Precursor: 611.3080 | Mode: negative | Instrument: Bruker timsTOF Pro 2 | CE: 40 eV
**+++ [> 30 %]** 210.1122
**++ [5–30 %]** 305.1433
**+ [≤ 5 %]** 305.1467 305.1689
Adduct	[2M-H]-
Neutral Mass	306.1580
Fragments	210.1122 C11H16NO3-
Formula	C16H22N2O4
Rdbe	7
Smiles	O=C(O)CCC1CCCCN1C(=O)CCn1ccccc1=O
